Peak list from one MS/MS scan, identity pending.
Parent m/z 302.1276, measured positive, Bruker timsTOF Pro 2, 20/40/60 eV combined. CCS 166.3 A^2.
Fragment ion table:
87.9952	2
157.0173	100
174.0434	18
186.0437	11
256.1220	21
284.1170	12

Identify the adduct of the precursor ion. [M+H]+. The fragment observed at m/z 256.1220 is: C12H19ClN3O+. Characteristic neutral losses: H2O (water) to 284.1170; CH2O2 (formic acid (or H2O + CO)) to 256.1220. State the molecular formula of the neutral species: C13H20ClN3O3. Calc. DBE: 5. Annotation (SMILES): CCC(CC)(CNC(=O)c1nn(C)c(C)c1Cl)C(=O)O.
